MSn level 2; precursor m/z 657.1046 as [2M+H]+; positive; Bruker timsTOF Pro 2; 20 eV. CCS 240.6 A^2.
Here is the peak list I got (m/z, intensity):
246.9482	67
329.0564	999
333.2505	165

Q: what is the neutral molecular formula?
C13H14Cl2N4O2
Top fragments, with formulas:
329.0564 C13H15Cl2N4O2+
Ring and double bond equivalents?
8
